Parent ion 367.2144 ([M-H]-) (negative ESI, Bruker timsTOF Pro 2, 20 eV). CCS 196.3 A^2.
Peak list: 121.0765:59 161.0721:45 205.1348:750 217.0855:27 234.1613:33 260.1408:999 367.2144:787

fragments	260.1408 C14H18N3O2-; 234.1613 C13H20N3O-; 205.1348 C12H17N2O-; 161.0721 C9H9N2O-; 121.0765 C7H9N2-
formula	C21H28N4O2
rdbe	10
smiles	CCCN(CC(=O)Nc1ccccc1C)C(=O)Cn1cnc2c1CCCC2
